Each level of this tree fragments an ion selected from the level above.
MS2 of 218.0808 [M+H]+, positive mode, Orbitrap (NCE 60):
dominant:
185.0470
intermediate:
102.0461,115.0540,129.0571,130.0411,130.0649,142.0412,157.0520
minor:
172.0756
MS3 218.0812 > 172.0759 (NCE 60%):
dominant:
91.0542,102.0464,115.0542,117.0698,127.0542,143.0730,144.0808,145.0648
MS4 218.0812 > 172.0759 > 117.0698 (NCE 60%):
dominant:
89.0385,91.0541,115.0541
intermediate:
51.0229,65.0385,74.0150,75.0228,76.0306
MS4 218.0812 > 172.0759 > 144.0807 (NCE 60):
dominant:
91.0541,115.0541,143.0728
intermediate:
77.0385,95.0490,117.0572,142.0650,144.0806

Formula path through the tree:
C12H12NO3+ -(CH2O2)-> C11H10NO+ -(C2HNO)-> C9H9+
C12H12NO3+ -(CH2O2)-> C11H10NO+ -(CO)-> C10H10N+
Question: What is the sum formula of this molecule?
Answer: C12H11NO3
Question: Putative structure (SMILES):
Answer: COc1ccccc1-c1c[nH]cc1C(=O)O
Question: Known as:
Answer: 4-(2-methoxyphenyl)-1H-pyrrole-3-carboxylic acid
